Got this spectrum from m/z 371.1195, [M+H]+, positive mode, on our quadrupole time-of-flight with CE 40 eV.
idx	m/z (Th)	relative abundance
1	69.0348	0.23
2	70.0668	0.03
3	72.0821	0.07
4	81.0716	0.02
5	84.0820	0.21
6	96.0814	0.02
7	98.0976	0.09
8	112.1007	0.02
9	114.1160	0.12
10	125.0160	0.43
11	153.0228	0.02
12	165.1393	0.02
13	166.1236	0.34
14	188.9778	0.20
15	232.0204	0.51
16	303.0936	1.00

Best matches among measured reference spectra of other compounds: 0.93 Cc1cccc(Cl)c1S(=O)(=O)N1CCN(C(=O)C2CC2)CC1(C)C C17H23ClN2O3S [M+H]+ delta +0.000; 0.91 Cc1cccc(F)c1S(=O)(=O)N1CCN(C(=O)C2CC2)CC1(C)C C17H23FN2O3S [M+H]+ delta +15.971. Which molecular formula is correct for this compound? C17H23ClN2O3S. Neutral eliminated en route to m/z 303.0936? C4H4O. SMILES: Cc1c(Cl)cccc1S(=O)(=O)N1CCN(C(=O)C2CC2)CC1(C)C. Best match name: 1-(3-chloro-2-methylbenzenesulfonyl)-4-cyclopropanecarbonyl-2,2-dimethylpiperazine.
